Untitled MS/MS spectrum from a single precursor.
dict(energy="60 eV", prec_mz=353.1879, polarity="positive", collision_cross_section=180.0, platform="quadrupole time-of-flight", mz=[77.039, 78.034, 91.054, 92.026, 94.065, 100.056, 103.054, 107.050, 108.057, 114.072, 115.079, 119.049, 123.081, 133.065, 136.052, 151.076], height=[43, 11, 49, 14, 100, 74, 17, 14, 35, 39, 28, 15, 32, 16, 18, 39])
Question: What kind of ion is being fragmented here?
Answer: [M+H]+
Question: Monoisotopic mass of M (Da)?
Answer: 352.1798
Question: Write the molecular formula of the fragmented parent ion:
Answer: C18H26FN2O4+
Question: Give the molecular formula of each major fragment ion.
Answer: 151.076 C9H11O2+, 123.081 C8H11O+, 114.072 C6H9FN+, 108.057 C7H8O+, 100.056 C5H7FN+, 94.065 C6H8N+, 91.054 C7H7+, 77.039 C6H5+
Question: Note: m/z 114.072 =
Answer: C6H9FN+
Question: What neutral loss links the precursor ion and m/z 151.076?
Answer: C9H15FN2O2
Question: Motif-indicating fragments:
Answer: 77.039 = phenyl
Question: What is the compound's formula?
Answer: C18H25FN2O4
Question: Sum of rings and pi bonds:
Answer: 7
Question: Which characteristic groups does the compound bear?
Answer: amide; methoxy; tertiary amine; benzene ring; morpholine; pyrrolidine
Question: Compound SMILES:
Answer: COc1cccc(OCCN2CC(F)CC2C(=O)N2CCOCC2)c1
